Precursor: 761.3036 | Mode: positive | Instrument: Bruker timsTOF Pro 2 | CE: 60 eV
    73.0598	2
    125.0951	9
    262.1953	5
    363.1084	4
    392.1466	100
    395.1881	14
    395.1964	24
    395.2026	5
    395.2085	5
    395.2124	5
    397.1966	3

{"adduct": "[2M+Na]+", "neutral_mass": "369.1576", "formula": "C21H23NO5", "fragments": "392.1466 C21H23NNaO5+; 125.0951 C8H13O+", "groups": "carboxylic acid, amide, benzene ring, piperidine", "smiles": "CCOc1ccccc1OC1CCN(C(=O)c2ccc(C(=O)O)cc2)CC1", "name": "4-[4-(2-ethoxyphenoxy)piperidine-1-carbonyl]benzoic acid"}
